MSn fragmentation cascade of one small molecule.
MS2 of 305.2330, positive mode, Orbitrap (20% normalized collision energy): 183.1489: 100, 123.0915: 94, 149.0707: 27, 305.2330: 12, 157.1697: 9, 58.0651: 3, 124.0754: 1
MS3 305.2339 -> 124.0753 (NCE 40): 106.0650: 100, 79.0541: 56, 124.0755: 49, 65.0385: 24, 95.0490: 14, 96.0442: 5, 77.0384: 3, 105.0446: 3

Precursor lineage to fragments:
C17H29N4O+ -(C10H19N3)-> C7H10NO+
1. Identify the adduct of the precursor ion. [M+H]+
2. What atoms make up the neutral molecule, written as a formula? C17H28N4O
3. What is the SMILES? Cc1cccnc1CNC(=O)NC1CC(C)(C)NC(C)(C)C1
